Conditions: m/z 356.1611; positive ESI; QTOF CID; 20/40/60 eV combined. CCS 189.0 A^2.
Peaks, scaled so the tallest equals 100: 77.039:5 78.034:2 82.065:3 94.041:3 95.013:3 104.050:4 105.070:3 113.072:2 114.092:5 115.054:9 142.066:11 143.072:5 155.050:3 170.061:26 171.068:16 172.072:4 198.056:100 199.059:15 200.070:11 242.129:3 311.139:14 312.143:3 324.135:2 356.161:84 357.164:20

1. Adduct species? [M+H]+
2. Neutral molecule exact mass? 355.1532
3. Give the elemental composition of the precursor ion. C19H22N3O4+
4. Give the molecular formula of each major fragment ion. 198.056 C12H8NO2+; 171.068 C11H9NO+; 170.061 C11H8NO+
5. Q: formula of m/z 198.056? C12H8NO2+
6. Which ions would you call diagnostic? 77.039 = phenyl
7. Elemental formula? C19H21N3O4
8. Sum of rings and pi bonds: 11
9. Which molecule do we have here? 2-(methoxymethyl)-1-(6-phenoxypyridine-3-carbonyl)pyrrolidine-2-carboxamide
10. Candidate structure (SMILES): COCC1(C(N)=O)CCCN1C(=O)c1ccc(Oc2ccccc2)nc1
